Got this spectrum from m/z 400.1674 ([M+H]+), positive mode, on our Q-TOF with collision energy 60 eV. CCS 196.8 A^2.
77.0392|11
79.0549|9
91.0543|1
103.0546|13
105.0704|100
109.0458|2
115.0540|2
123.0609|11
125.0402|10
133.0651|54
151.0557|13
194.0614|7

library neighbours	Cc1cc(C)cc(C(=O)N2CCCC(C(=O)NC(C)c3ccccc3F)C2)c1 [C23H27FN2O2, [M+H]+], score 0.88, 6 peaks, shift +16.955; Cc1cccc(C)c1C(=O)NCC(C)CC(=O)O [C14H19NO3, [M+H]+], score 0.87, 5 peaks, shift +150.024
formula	C21H22FN3O4
precursor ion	C21H23FN3O4+
fragments	151.0557 C9H8FO+, 133.0651 C9H9O+, 123.0609 C8H8F+, 105.0704 C8H9+, 103.0546 C8H7+
smiles	O=C(NCC(=O)NC1CCOc2ccccc21)N1CCOc2cc(F)ccc2C1
